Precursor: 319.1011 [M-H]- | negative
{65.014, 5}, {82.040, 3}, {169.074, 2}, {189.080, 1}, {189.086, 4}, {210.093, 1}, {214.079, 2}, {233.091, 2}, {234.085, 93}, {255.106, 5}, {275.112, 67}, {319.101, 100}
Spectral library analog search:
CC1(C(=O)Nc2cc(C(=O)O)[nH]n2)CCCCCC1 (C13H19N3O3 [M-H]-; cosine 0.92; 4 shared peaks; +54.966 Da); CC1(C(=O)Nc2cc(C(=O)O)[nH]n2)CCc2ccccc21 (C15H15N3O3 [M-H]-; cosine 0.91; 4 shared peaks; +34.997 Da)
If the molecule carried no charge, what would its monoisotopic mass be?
320.1096
Which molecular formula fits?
C12H15F3N4O3
Interpreted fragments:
275.112 C11H14F3N4O-, 255.106 C11H13F2N4O-, 65.014 C3HN2-
Best-matching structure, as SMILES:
O=C(O)c1cc(NC(=O)C2CCCN(CC(F)(F)F)C2)n[nH]1
Instrument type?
Bruker timsTOF Pro 2
Energy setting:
20 eV
Collision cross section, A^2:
188.9
